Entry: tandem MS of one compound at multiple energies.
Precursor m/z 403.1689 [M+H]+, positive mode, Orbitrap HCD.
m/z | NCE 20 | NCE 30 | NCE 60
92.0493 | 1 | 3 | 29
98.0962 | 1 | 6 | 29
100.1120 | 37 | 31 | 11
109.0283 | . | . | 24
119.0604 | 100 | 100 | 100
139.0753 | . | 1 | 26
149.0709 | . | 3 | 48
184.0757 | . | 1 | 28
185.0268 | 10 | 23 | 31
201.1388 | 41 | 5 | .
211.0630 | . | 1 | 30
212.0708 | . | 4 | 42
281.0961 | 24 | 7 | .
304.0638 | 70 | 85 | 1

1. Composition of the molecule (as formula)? C21H26N2O4S
2. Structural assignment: CCOc1ccc(S(=O)(=O)Nc2ccccc2C(=O)NC2CCCCC2)cc1
